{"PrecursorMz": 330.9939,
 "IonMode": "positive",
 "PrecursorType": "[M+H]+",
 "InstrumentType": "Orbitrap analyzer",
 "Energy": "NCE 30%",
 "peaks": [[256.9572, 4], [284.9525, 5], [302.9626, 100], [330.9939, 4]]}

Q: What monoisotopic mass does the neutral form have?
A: 329.9865
Q: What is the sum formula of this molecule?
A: C11H11IN2O2
Q: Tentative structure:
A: CCOC(=O)c1nc2cc(C)ccn2c1I
